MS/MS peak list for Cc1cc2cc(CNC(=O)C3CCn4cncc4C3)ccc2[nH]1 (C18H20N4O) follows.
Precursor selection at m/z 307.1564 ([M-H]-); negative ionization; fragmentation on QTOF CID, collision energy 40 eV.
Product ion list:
strong (>30%): 121.077 [C7H9N2-] 146.072 [C8H8N3-] 164.083 [C8H10N3O-]
medium (5-30%): 84.046 [C4H6NO-] 119.061 [C7H7N2-] 147.056 [C8H7N2O-]
weak (<5%): 80.037 [C4H4N2-]
Ion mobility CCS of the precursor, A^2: 183.8
